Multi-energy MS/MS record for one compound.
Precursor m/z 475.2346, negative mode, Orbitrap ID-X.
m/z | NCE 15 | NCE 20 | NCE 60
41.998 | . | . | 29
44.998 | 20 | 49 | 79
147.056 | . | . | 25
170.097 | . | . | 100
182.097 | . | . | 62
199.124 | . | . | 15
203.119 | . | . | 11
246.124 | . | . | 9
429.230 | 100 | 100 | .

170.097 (C12H12N-) becomes the base peak at high energy, while 429.230 (C26H29N4O2-) holds that role at low energy.
Question: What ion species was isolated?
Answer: [M+HCOO]-
Question: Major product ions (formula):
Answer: 429.230 C26H29N4O2-; 203.119 C12H15N2O-; 199.124 C13H15N2-; 182.097 C13H12N-; 170.097 C12H12N-; 147.056 C8H7N2O-; 41.998 CNO-
Question: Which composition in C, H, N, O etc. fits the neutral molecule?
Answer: C26H30N4O2
Question: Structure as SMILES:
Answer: NC(=O)C1CCCN(c2ccc(C(=O)N3CCC(c4cc5ccccc5[nH]4)CC3)cc2)C1
